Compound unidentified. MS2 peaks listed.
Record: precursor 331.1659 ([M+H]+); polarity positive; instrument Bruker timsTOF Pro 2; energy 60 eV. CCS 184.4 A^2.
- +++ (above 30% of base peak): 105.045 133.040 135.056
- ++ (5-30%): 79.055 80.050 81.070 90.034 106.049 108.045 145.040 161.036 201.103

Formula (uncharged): C18H22N2O4
Which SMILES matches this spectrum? CC(C)Oc1ccc(C#N)cc1NC(=O)CC1(C(=O)O)CCCC1
